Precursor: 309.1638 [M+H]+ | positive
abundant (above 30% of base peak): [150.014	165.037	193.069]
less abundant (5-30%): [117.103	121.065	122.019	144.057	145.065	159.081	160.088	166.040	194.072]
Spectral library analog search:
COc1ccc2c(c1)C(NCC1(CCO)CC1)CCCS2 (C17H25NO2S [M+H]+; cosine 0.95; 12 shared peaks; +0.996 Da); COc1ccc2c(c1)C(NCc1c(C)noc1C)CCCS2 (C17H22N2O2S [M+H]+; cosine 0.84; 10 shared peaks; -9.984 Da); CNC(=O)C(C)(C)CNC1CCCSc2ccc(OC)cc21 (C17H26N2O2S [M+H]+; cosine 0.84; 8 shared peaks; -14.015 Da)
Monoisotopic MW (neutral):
308.1558
Formula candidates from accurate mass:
C16H24N2O2S (+2.2 ppm), C11H19F3N6O (-2.3 ppm), C14H29O3PS (-3.2 ppm), C8H21ClN10O (-7.5 ppm); 27 CHNOPSFCl formulas within 10 ppm
Formula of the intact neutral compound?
C16H24N2O2S
Parent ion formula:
C16H25N2O2S+
Interpreted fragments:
193.069 C11H13OS+; 165.037 C9H9OS+; 160.088 C11H12O+; 159.081 C11H11O+; 150.014 C8H6OS+; 145.065 C10H9O+; 121.065 C8H9O+; 117.103 C5H13N2O+
Propose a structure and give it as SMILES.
CCN(C)C(=O)CNC1CCCSc2ccc(OC)cc21
Instrument:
Bruker timsTOF Pro 2
Which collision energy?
stepped 20/40/60 eV
CCS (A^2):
175.5
